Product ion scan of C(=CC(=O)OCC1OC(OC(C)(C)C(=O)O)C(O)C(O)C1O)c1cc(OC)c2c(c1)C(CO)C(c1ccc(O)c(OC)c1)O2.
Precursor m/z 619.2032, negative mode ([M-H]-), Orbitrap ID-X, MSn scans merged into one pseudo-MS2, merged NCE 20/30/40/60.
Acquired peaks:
LOW (up to 5%): 59.0136; 85.0294; 173.0452; 353.1006
MID (5 to 30%): 93.0345; 191.0557; 265.0915; 337.0906
HIGH (over 30%): 119.0501; 163.0399
